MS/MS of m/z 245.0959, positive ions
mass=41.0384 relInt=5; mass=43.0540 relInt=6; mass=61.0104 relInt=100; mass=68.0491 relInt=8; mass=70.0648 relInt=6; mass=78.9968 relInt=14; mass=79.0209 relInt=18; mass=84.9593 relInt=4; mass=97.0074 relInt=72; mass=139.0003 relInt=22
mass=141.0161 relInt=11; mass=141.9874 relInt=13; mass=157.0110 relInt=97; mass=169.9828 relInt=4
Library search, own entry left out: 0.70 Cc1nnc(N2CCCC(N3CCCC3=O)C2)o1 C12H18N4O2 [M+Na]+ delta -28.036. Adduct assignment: [M+H-H2O]+. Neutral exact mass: 262.0987. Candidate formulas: C8H12F2N6O2 (+0.8 ppm), C10H18N2O4S (+1.8 ppm), C12H20Cl2N2 (-4.4 ppm); 11 CHNOPSFCl formulas within 5 ppm. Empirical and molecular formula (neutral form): C10H18N2O4S. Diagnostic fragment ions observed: 70.0648 = pyrrolinium (proline/pyrrolidine immonium). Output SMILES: O=C(O)C1CCC(NS(=O)(=O)N2CCCC2)C1. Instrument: Orbitrap ID-X. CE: NCE 60%.
